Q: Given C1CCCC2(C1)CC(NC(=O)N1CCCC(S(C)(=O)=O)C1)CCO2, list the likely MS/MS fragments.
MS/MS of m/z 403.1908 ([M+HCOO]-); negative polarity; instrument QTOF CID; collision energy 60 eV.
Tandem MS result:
                  MZ    RelativeIntensity
=========================================
             78.9850                  100
            118.0095                   40
            133.0333                   36
             63.9621                    8
CCS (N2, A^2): 199.3
